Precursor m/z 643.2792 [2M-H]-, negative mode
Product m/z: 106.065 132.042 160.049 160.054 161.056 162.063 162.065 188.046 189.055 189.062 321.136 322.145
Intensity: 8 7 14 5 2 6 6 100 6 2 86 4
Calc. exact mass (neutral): 322.1430
Formula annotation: C18H18N4O2
Substructure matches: amide, benzene ring, pyrazole, pyrimidine
SMILES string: Cc1[nH]c2ccnn2c(=O)c1CC(=O)Nc1ccc2c(c1)CCC2
MS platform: Bruker timsTOF Pro 2
CE: 60 eV
Collision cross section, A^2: 253.1
